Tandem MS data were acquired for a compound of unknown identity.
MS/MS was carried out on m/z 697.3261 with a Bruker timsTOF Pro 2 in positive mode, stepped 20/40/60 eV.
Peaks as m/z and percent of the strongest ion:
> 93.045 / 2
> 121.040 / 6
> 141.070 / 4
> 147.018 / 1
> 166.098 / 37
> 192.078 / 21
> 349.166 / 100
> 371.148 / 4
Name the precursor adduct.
[2M+H]+
Molecular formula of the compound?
C20H20N4O2
What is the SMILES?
C(=O)(NCc1ccc2ccccc2c1)Nc1ccnc(C(=O)N(C)C)c1
